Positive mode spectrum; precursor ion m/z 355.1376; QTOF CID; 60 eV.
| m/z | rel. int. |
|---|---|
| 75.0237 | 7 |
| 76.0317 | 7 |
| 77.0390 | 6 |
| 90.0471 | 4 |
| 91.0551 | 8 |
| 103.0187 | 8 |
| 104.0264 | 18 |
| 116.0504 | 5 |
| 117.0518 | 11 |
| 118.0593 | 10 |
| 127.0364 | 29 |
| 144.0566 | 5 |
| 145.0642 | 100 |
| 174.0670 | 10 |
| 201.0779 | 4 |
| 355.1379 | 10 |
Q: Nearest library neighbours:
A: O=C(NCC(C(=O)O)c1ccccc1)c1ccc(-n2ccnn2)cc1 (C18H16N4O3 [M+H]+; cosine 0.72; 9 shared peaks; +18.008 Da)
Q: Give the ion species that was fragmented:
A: [M+H]+
Q: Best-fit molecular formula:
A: C19H16F2N4O
Q: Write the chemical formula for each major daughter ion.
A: 174.0670 C9H8N3O+, 145.0642 C10H9O+, 127.0364 C7H5F2+
Q: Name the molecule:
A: 4-{4-[3-(2,6-difluorophenyl)pyrrolidine-1-carbonyl]phenyl}-4H-1,2,4-triazole
Q: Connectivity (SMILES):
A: O=C(c1ccc(-n2cnnc2)cc1)N1CCC(c2c(F)cccc2F)C1
